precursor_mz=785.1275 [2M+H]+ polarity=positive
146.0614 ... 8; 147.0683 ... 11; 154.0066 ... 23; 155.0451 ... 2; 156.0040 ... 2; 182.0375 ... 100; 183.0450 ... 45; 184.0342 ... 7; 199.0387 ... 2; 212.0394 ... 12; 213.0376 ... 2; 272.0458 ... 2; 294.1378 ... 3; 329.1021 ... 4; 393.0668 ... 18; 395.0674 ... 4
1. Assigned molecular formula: C18H17ClN2O4S
2. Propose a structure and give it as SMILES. CC1CN(S(=O)(=O)c2ccc3c(c2)C(=O)NCC3)c2cccc(Cl)c2O1
3. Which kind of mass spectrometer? Bruker timsTOF Pro 2
4. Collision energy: 60 eV
5. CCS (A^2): 257.2
